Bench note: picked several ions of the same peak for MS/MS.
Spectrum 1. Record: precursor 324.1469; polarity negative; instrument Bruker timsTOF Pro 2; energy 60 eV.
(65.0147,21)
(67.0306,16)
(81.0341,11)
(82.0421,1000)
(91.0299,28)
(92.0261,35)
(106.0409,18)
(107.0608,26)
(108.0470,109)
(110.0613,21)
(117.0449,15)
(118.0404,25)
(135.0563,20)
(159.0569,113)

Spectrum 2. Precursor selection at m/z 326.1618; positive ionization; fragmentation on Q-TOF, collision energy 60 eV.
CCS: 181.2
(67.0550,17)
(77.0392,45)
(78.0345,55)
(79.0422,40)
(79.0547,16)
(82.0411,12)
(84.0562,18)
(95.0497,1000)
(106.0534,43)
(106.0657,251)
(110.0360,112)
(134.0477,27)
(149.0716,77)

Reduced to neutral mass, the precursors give 325.1542 from 324.1469 as [M-H]-; 325.1545 from 326.1618 as [M+H]+.
1. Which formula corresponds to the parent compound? C17H19N5O2
2. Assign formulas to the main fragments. from the [M+H]+ precursor, 149.0716 C8H9N2O+, 110.0360 C4H4N3O+, 106.0657 C7H8N+, 95.0497 C6H7O+, 78.0345 C5H4N+
3. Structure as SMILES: Cc1ccc(Cn2nccc2NC(=O)NC(C)c2cccnc2)o1
4. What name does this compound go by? 3-{1-[(5-methylfuran-2-yl)methyl]-1H-pyrazol-5-yl}-1-[1-(pyridin-3-yl)ethyl]urea
